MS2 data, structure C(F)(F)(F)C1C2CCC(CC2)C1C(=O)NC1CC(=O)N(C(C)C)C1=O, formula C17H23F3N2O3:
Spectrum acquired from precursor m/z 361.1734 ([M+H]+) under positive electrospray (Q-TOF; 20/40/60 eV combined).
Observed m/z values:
strong (>30%): 177.0895 135.0422 361.1737
medium (5-30%): 115.0356 157.0925 205.0842 343.1640 248.1266 137.0768
weak (<5%): 95.0294 149.0580 109.0454
Ion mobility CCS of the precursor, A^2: 182.4
